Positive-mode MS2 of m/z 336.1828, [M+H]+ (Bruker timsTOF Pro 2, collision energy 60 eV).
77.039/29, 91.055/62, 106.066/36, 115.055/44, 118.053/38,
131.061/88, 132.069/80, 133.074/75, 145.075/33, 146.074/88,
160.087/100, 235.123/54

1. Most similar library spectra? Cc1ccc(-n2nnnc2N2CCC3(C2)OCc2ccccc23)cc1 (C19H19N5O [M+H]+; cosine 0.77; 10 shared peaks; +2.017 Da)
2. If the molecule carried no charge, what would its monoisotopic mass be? 335.1746
3. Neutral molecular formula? C19H21N5O
4. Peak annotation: 115.055 C9H7+, 91.055 C7H7+, 77.039 C6H5+
5. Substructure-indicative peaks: 77.039 = phenyl
6. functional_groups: benzene ring; morpholine
7. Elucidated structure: Cc1ccc(-n2nnnc2N2CCOC(C)(c3ccccc3)C2)cc1
